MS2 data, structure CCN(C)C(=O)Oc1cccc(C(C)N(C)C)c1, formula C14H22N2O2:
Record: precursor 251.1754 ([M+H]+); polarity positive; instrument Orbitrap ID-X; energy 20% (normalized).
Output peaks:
strong [>30%]: 46.0650 [C2H8N+] / 206.1180 [C12H16NO2+]
medium [5-30%]: 86.0599 [C4H8NO+]
weak [<5%]: 251.1760 [C14H23N2O2+]
